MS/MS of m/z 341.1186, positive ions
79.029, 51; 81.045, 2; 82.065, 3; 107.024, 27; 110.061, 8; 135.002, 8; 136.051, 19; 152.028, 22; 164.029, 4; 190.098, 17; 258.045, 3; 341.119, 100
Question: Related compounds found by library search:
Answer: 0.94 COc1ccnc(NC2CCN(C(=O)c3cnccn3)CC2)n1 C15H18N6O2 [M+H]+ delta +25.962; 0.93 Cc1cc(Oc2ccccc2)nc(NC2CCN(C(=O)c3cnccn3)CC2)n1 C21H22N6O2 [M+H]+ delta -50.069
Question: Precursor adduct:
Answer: [M+H]+
Question: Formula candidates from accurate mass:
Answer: C12H19ClF2N4O3 (-0.2 ppm), C16H16N6OS (+2.0 ppm), C11H11F3N10 (-2.1 ppm), C15H27Cl2O2P (-3.7 ppm), C14H22ClFO6 (+7.1 ppm); 82 CHNOPSFCl formulas within 10 ppm
Question: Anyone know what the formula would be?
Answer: C16H16N6OS
Question: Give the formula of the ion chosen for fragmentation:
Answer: C16H17N6OS+
Question: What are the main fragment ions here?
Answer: 190.098 C10H12N3O+, 152.028 C6H6N3S+, 136.051 C6H6N3O+, 107.024 C5H3N2O+, 79.029 C4H3N2+
Question: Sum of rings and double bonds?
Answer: 12
Question: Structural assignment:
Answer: O=C(c1cnccn1)N1CCC(Nc2ncnc3sccc23)CC1
Question: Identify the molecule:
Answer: 1-(pyrazine-2-carbonyl)-N-{thieno[2,3-d]pyrimidin-4-yl}piperidin-4-amine
Question: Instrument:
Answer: Bruker timsTOF Pro 2
Question: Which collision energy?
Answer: stepped 20/40/60 eV
Question: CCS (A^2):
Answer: 176.9
